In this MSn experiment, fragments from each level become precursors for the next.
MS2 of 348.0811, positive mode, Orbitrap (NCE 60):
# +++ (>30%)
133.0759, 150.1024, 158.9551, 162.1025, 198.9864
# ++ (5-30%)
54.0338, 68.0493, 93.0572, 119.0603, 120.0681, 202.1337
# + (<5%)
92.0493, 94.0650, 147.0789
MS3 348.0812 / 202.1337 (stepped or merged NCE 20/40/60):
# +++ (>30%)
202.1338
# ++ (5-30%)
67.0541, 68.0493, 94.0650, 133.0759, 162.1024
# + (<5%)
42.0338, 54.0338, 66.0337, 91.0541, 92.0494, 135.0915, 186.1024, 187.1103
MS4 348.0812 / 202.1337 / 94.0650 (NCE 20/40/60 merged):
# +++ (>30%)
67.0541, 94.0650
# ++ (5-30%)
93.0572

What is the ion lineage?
C15H19BrN5+, minus C3H3BrN2 gives C12H16N3+
Question: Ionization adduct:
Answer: [M+H]+
Question: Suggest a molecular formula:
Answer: C15H18BrN5
Question: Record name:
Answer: 4-{3-[(4-bromo-1H-pyrazol-1-yl)methyl]azetidin-1-yl}-2-cyclopropyl-6-methylpyrimidine
Question: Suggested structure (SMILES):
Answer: Cc1cc(N2CC(Cn3cc(Br)cn3)C2)nc(C2CC2)n1
